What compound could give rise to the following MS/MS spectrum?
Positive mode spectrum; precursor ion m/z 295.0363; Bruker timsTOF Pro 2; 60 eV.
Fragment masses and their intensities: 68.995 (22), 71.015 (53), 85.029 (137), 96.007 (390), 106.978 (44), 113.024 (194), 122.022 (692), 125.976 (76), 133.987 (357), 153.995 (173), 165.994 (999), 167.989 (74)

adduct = [M+H]+
neutral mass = 294.0286
precursor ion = C10H10F3N2O3S+
fragments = 133.987 C4H2F2NS+, 113.024 C5H5O3+, 85.029 C4H5O2+
formula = C10H9F3N2O3S
rdbe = 6
groups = carboxylic acid, amide, thiazole, trifluoromethyl
smiles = O=C(O)C1CC1C(=O)NCc1nc(C(F)(F)F)cs1
